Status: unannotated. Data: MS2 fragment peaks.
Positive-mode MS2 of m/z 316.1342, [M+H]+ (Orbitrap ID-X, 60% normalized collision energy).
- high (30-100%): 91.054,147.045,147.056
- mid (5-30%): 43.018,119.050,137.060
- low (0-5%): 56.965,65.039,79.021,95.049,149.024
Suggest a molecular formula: C21H17NO2. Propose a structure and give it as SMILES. CC(=O)c1ccc(C(=O)Nc2ccccc2-c2ccccc2)cc1.
